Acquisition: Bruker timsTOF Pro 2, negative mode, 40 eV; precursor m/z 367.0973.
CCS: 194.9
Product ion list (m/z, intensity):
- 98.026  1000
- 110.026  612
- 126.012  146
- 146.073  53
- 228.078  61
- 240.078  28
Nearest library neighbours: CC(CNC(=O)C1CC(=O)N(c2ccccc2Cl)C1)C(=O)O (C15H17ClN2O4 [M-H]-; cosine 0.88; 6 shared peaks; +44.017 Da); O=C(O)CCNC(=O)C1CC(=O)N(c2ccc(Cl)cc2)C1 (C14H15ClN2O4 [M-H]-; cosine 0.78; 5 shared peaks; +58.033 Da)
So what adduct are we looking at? [M-H]-
Formula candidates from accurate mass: C11H23F2O9P (-0.5 ppm), C19H17ClN4O2 (+1.6 ppm), C13H21FN2O7S (-2.1 ppm), C15H23F2O4PS (+6.3 ppm), C16H17FN2O7 (+7.1 ppm); 138 CHNOPSFCl formulas within 10 ppm
Determine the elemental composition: C19H17ClN4O2
Determine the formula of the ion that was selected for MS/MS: C19H16ClN4O2-
Determine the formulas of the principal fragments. 126.012 C6H5ClN-; 110.026 C5H4NO2-; 98.026 C4H4NO2-
Give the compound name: N-[(1H-1,3-benzodiazol-2-yl)methyl]-1-(4-chlorophenyl)-5-oxopyrrolidine-3-carboxamide
Candidate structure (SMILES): O=C(NCc1nc2ccccc2[nH]1)C1CC(=O)N(c2ccc(Cl)cc2)C1
